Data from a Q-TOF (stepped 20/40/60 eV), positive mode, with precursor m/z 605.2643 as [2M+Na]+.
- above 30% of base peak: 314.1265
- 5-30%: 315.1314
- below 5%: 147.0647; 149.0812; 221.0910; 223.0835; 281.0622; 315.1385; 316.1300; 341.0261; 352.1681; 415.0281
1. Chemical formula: C18H17N3O
2. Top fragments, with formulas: 314.1265 C18H17N3NaO+
3. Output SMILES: O=C(CCCc1ccccn1)Nc1cnc2ccccc2c1
